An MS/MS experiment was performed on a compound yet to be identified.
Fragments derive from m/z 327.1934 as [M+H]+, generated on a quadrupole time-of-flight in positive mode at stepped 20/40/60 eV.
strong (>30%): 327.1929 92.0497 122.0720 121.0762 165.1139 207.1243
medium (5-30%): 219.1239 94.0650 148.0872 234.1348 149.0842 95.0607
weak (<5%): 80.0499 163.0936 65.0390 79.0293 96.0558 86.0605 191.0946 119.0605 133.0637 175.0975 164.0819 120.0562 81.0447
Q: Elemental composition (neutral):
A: C17H22N6O
Q: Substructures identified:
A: amide, secondary amine, aniline nitrogen, pyridine, piperazine, pyrimidine
Q: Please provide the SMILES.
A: O=C(CCNCc1cccnc1)N1CCN(c2ncccn2)CC1
